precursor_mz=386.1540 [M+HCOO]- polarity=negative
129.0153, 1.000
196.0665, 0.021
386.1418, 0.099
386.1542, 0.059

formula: C16H21F2N3O3
smiles: O=C(NCCOc1ccc(F)cc1F)NCCC(=O)N1CCCC1
instrument: Bruker timsTOF Pro 2
collision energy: stepped 20/40/60 eV
ccs: 189.2
